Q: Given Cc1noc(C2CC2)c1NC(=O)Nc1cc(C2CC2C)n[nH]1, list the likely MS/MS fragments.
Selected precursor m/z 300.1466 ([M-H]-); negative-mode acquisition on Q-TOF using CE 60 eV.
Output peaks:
m/z & 相対強度 \\
95.049 & 7 \\
104.037 & 2 \\
108.056 & 12 \\
121.028 & 100 \\
121.064 & 24 \\
132.057 & 10 \\
134.036 & 17 \\
134.072 & 23 \\
136.088 & 23 \\
146.037 & 5 \\
147.044 & 51 \\
158.034 & 2 \\
160.052 & 9 \\
162.067 & 38 \\
